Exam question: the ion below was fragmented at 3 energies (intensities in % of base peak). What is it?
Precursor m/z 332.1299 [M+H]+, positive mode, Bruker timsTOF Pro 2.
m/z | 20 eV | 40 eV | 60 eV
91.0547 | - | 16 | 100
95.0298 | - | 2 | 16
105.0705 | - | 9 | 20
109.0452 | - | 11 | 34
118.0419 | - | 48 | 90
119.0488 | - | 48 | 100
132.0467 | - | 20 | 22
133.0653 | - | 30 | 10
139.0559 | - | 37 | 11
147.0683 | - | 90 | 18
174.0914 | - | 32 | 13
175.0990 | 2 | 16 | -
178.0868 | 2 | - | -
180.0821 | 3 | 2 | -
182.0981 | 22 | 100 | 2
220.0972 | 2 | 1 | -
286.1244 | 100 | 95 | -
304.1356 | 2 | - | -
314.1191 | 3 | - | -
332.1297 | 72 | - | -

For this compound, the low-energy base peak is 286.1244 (C17H17FNO2+) and the high-energy base peak is 91.0547 (C7H7+).
formula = C18H18FNO4
smiles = O=C(O)C1c2ccccc2OCCN1CCOc1ccccc1F
